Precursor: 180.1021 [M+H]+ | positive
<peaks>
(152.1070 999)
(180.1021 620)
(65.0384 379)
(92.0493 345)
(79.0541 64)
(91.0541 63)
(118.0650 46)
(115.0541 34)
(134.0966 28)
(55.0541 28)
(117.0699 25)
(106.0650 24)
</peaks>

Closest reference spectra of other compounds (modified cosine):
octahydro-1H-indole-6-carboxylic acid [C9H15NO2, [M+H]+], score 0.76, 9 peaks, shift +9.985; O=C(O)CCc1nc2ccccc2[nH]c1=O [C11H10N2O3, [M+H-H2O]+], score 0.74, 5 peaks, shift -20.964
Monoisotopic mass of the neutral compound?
179.0946
Which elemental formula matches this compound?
C10H13NO2
In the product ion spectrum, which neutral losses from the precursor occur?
CO (carbon monoxide) to 152.1070
How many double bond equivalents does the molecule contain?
5
Which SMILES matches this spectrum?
CCCCc1ccc(C(=O)O)nc1
Compound:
fusaric acid
Which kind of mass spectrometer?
Orbitrap ID-X
Which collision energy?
merged NCE 20/30/60
